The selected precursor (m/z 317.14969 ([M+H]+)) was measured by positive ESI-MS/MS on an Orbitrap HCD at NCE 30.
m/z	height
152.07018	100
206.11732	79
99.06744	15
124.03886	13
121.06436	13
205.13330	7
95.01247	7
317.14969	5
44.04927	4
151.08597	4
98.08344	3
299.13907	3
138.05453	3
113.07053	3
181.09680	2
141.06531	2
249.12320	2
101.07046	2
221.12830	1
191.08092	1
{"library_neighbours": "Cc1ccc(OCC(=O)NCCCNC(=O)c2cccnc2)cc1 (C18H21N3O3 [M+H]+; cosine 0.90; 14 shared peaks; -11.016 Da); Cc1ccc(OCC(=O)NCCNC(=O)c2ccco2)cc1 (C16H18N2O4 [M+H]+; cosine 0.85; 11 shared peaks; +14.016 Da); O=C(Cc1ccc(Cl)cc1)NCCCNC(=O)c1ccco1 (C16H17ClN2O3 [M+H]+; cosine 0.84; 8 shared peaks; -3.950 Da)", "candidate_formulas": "C17H20N2O4 (+0.3 ppm), C10H20N8O2S (-1.8 ppm), C14H24ClF3O2 (+2.3 ppm); 23 CHNOPSFCl formulas within 5 ppm", "formula": "C17H20N2O4", "precursor_ion": "C17H21N2O4+", "fragments": "206.11732 C12H16NO2+, 152.07018 C8H10NO2+, 99.06744 C5H9NO+", "smiles": "Cc1ccccc1OCC(=O)NCCCNC(=O)c1ccco1"}
